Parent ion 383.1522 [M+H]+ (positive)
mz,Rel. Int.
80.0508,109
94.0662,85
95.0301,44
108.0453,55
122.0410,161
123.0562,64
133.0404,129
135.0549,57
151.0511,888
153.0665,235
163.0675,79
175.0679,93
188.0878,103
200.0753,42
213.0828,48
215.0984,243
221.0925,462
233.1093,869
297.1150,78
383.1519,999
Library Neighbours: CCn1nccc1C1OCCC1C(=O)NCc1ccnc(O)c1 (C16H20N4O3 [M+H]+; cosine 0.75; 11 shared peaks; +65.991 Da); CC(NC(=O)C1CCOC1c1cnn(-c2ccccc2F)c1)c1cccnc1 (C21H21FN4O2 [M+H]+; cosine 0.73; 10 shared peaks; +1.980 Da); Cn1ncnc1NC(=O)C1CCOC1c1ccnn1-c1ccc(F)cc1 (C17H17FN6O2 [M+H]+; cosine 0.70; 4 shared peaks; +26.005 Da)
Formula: C20H19FN4O3
Name: (2S,3S)-2-[1-(2-fluorophenyl)-1H-pyrazol-4-yl]-N-[(2-hydroxypyridin-4-yl)methyl]oxolane-3-carboxamide
Smiles: O=C(NCc1ccnc(O)c1)C1CCOC1c1cnn(-c2ccccc2F)c1
Instrument: Bruker timsTOF Pro 2
Collision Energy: stepped 20/40/60 eV
Ccs: 184.9
